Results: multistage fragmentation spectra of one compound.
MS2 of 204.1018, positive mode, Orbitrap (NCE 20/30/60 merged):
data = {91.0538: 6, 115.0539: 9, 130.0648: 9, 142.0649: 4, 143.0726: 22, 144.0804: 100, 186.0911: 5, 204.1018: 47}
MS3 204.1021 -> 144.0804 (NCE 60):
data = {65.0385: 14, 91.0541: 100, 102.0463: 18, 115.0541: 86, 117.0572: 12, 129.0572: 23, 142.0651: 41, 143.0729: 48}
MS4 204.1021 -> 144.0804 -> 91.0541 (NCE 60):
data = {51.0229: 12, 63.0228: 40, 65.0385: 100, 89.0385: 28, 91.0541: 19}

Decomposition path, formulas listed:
C12H14NO2+ -(C2H4O2)-> C10H10N+ -(C3H3N)-> C7H7+
Question: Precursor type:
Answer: [M+H]+
Question: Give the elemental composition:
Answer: C12H13NO2
Question: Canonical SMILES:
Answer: c1cc(C)cc2ccn(CCC(=O)O)c12
Question: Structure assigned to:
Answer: 3-(5-methyl-1H-indol-1-yl)propanoic acid
